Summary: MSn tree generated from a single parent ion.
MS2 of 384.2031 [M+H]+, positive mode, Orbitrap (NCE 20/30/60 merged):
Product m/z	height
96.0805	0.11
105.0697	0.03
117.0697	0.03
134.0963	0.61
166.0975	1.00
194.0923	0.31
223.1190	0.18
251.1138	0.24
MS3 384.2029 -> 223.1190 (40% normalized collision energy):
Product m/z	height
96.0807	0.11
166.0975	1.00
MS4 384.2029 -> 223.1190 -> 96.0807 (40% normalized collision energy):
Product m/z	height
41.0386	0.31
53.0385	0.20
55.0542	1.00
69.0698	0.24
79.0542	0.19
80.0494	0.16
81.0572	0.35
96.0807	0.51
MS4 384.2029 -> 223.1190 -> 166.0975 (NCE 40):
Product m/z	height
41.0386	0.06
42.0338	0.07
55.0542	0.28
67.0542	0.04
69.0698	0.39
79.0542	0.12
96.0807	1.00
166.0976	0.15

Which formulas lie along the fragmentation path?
C20H26N5O3+ -(C10H11NO)-> C10H15N4O2+ -(C2H3NO)-> C8H12N3O+
Question: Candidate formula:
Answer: C20H25N5O3
Question: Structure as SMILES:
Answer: O=C(Cn1nc2n(c1=O)CCCCC2)NCC(=O)N1CCc2ccccc2C1
